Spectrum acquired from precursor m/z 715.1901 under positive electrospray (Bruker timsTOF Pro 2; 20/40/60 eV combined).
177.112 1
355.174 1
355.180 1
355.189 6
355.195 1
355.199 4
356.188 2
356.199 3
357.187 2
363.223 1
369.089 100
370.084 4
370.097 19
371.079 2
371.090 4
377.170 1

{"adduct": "[2M+Na]+", "formula": "C17H18N2O4S", "precursor_ion": "C34H36N4NaO8S2+", "rdbe": "10", "name": "2-{4-[2-(oxolan-2-yl)-1,3-thiazole-4-amido]phenyl}propanoic acid", "smiles": "CC(C(=O)O)c1ccc(NC(=O)c2csc(C3CCCO3)n2)cc1"}
